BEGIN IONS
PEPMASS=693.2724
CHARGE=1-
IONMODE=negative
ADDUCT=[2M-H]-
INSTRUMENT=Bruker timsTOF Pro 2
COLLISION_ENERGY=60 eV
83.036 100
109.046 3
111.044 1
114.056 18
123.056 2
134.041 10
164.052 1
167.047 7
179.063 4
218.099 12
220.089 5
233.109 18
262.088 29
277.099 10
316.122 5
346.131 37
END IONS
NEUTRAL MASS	347.1394
FORMULA	C16H18FN5O3
FRAGMENTS	262.088 C14H13FNO3-, 218.099 C13H13FNO-, 134.041 C8H5FN-, 114.056 C5H8NO2-, 83.036 C2H3N4-
SMILES	Cc1nnnn1C(Cc1ccc(F)cc1)C(=O)N1CCC(C(=O)O)C1
